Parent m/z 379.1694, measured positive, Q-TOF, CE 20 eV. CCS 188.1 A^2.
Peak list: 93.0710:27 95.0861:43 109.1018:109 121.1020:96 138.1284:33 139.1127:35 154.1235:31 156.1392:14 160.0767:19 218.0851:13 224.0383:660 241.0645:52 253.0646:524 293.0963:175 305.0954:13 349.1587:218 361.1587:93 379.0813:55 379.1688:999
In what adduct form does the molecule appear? [M+H]+
If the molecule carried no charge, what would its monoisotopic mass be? 378.1613
Molecular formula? C19H26N2O4S
Report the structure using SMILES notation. O=C1CCCc2cc(S(=O)(=O)N3CCCC3C3CCOCC3)ccc2N1
